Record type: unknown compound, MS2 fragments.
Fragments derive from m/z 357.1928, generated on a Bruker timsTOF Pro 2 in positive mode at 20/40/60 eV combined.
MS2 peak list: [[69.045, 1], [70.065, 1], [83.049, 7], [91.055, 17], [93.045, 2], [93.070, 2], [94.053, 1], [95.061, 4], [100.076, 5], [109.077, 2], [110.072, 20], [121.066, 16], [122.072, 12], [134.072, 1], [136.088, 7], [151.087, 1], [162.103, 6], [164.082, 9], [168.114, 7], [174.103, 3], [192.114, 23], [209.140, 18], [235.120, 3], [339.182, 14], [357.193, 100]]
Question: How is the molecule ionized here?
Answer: [M+H]+
Question: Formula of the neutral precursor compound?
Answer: C19H24N4O3
Question: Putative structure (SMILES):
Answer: COc1ccccc1CC(=O)NC1CCOCC1Nc1ccnc(C)n1
